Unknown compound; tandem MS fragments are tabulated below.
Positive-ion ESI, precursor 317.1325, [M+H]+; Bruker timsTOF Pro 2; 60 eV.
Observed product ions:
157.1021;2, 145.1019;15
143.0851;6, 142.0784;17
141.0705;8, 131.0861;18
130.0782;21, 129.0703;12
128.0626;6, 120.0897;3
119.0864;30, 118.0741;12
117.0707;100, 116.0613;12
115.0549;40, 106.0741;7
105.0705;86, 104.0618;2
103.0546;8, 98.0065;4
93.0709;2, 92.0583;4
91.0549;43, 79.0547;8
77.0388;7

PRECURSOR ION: C17H21N2O2S+
FORMULA: C17H20N2O2S
RDBE: 9
SMILES: C1(C(=O)NCc2nccs2)(c2ccc(C)cc2)CCOCC1
